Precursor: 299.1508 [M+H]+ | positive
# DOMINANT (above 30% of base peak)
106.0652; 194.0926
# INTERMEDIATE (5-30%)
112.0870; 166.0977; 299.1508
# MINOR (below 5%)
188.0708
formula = C16H18N4O2
rdbe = 10
smiles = Cc1n[nH]c(C)c1NC(=O)C1CC(=O)N(c2ccccc2)C1
instrument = Orbitrap ID-X
collision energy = 20% (normalized)
